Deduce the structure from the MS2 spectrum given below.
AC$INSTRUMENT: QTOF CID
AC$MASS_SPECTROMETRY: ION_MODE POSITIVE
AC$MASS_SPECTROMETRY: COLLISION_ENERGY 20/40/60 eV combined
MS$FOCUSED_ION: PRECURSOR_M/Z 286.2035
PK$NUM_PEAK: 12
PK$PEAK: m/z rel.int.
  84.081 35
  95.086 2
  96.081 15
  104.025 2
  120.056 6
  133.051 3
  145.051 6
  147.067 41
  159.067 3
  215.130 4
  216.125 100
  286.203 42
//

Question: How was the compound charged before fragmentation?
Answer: [M+H]+
Question: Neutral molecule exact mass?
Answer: 285.1953
Question: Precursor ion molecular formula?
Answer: C16H24N5+
Question: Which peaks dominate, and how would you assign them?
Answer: 216.125 C11H14N5+; 147.067 C7H7N4+; 145.051 C7H5N4+; 96.081 C6H10N+; 84.081 C5H10N+
Question: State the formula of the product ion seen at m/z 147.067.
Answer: C7H7N4+
Question: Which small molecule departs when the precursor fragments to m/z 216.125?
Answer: C5H10
Question: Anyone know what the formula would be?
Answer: C16H23N5
Question: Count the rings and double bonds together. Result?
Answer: 8
Question: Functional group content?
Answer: tertiary amine; aniline nitrogen; nitrile; pyrrolidine
Question: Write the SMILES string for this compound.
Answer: CC(C)C1CC(N2CCCC2)CN1c1cnc(C#N)cn1
